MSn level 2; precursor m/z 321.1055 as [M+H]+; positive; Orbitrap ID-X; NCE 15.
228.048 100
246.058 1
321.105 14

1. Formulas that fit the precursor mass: C19H16N2OS (-0.3 ppm), C13H19Cl2FN4 (+3.6 ppm), C10H16N4O8 (+4.4 ppm), C21H17ClO (+4.5 ppm), C13H18ClF5O (+5.0 ppm); 33 CHNOPSFCl formulas within 5 ppm
2. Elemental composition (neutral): C19H16N2OS
3. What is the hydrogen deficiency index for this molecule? 13
4. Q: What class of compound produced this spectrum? Organoheterocyclic compounds > Diazanaphthalenes > Benzodiazines
5. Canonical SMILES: c1cc(C)sc1C1Nc2ccccc2C(=O)N1c1ccccc1
